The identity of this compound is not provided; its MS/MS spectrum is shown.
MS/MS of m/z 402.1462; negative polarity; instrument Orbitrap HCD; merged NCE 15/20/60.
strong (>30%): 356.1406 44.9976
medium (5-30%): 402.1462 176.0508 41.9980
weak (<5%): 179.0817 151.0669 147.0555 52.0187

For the [M+HCOO]- case the neutral comes to 402.1462 - 44.9982 = 357.1480 Da.
Within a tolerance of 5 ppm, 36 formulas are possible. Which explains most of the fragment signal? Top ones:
C14H21ClFN7O 0.0 ppm, 100%
C7H20F5N9S -0.7 ppm, 97%
C17H22F3N3S -1.8 ppm, 100%
C19H20FN3O3 -2.4 ppm, 100%
C12H20FN9OS -4.4 ppm, 100%
The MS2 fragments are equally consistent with C19H20FN3O3 and with C17H22F3N3S; C19H20FN3O3 is the formula (-2.4 ppm, RDBE 11).
What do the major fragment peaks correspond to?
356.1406 C19H19FN3O3-, loss of formic acid from the adduct (CH2O2)
179.0817 C9H11N2O2-, loss of C11H10FNO3
41.9980 CNO-, loss of C19H21FN2O4; cyanate
This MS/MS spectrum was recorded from c1cc(F)cc(N2CC(NC(=O)NCc3ccccc3OC)CC2=O)c1, which has the formula C19H20FN3O3.
